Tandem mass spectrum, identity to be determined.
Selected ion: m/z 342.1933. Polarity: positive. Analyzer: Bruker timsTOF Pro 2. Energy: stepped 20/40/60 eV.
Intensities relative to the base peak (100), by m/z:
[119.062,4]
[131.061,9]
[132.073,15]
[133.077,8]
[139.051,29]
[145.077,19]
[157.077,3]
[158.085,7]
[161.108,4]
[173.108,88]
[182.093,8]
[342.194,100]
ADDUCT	[M+H]+
FORMULA	C18H23N5O2
SMILES	CCCn1c(CN2CCN3C(=O)C(=O)NCC3C2)nc2ccccc21
